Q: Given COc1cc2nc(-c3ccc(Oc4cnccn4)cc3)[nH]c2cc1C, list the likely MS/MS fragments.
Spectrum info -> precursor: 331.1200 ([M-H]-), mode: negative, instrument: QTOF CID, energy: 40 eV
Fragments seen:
316.097 80
315.089 3
288.102 9
287.094 3
237.067 100
209.072 3
95.025 4
